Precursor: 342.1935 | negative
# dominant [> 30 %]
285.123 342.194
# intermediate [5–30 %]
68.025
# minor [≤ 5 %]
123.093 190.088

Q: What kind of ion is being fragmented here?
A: [M-H]-
Q: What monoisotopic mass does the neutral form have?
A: 343.2008
Q: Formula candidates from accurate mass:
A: C18H25N5O2 (-0.1 ppm), C15H29ClF3N3 (+1.6 ppm), C13H26ClN9 (+2.4 ppm), C15H26FN5O3 (-3.5 ppm), C15H31F2NO3S (+4.4 ppm); 15 CHNOPSFCl formulas within 5 ppm
Q: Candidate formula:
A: C18H25N5O2
Q: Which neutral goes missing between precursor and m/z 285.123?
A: C4H9
Q: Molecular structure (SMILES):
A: CCCCOc1ccc(NC(=O)N2CCC(n3ccnn3)CC2)cc1
Q: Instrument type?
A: Orbitrap ID-X
Q: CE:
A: NCE 20%
